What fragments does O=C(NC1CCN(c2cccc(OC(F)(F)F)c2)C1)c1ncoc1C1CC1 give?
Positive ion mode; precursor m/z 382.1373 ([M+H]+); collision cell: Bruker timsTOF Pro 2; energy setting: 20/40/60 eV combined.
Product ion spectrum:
s (>30%): 230.080 [C11H11F3NO+], 382.139 [C18H19F3N3O3+]
m (5-30%): 80.050, 108.045 [C6H6NO+], 136.040, 188.032 [C8H5F3NO+], 190.048 [C8H7F3NO+], 228.064 [C11H9F3NO+]
Collision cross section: 187.4
